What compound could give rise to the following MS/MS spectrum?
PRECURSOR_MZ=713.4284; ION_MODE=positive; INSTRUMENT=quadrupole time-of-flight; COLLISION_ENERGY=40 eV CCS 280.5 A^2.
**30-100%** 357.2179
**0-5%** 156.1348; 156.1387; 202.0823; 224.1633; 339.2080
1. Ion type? [2M+H]+
2. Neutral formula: C21H28N2O3
3. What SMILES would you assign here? C1C(=O)Nc2ccc(CCCC(=O)N3CC(C)(C)OC4CCCC43)cc21
